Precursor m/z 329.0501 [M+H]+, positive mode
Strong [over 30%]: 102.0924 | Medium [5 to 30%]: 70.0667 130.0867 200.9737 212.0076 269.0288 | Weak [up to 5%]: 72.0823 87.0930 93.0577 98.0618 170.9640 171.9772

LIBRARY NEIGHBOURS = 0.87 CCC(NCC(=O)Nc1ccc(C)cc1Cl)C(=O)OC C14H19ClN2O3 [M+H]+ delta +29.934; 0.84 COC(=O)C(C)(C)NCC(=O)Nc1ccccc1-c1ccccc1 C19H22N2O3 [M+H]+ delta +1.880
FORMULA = C13H17BrN2O3
FRAGMENTS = 269.0288 C11H14BrN2O+; 171.9772 C6H7BrN+; 130.0867 C6H12NO2+; 102.0924 C5H12NO+; 70.0667 C4H8N+
SMILES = CCC(NCC(=O)Nc1ccc(Br)cc1)C(=O)OC
INSTRUMENT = Bruker timsTOF Pro 2
COLLISION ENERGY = 40 eV
CCS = 171.6
